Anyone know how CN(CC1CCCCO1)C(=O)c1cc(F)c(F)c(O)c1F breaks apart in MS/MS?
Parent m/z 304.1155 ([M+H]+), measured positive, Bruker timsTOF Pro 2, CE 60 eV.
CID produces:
strong (>30%): 119.0105 147.0056 175.0005
medium (5-30%): 68.9948 79.0543 81.0700
weak (<5%): 75.0041 77.0385 80.0498 92.9945 99.0044 104.0496
Collision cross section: 163.9
